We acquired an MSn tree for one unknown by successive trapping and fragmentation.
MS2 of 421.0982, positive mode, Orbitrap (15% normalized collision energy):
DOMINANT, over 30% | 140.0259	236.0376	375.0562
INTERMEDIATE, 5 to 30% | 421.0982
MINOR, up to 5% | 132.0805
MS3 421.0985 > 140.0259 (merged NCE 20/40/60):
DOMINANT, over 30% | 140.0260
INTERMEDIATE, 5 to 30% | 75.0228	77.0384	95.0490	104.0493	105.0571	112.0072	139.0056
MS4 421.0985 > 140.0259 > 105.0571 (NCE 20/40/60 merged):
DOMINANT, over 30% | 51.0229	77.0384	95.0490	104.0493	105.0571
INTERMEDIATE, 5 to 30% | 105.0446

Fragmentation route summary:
C20H22ClN2O4S+ -(C13H15NO4S)-> C7H7ClN+ -(Cl)-> C7H7N+
Q: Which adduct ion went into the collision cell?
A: [M+H]+
Q: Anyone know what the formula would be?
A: C20H21ClN2O4S
Q: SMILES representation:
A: CCOC(=O)c1c(NC(=O)C2CC(=O)N(c3ccc(Cl)cc3)C2)sc(C)c1C
